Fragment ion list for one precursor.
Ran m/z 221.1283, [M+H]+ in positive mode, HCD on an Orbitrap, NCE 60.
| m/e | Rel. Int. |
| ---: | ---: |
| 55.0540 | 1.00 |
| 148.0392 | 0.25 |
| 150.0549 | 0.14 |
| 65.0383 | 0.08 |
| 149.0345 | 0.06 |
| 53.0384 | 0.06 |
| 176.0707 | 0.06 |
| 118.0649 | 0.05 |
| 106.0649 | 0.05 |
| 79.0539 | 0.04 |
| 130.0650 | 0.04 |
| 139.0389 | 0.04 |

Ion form [M+H]+; neutral M computed as 221.1283 - 1.0073 = 220.1210.
Within 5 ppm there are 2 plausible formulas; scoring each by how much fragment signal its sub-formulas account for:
C12H16N2O2 -0.7 ppm, 98%
C7H17ClN6 +3.2 ppm, 57%
Since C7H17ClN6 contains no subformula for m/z 118.0649, and C12H16N2O2 yields C8H8N+, the latter is preferred.
C12H16N2O2 accounts for the largest share of fragment intensity and is selected (-0.7 ppm, RDBE 6).
How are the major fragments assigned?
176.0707 C10H10NO2+, loss of C2H7N
150.0549 C8H8NO2+, loss of C4H9N
148.0392 C8H6NO2+, loss of C4H11N
118.0649 C8H8N+, loss of C4H9NO2
65.0383 C5H5+, loss of C7H12N2O2
55.0540 C4H7+, loss of C8H10N2O2
53.0384 C4H5+, loss of C8H12N2O2
Best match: NC1CCN(c2ccc(C(=O)O)cc2)CC1 [C12H16N2O2]
